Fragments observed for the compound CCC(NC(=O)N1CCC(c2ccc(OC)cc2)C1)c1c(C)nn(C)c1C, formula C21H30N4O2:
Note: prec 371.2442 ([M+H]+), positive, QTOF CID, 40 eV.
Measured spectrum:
151.1236/1.00 "C9H15N2+"; 161.0968/0.25 "C11H13O+"; 111.0919/0.23 "C6H11N2+"; 194.1294/0.18 "C10H16N3O+"; 204.1026/0.07 "C12H14NO2+"; 123.0920/0.07 "C7H11N2+"; 135.0444/0.06
Collision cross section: 183.2
